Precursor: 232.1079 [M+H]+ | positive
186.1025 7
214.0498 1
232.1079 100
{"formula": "C12H13N3O2", "smiles": "Cc1nn(-c2ccccn2)c(C)c1CC(=O)O", "instrument": "Orbitrap ID-X", "collision_energy": "NCE 20"}
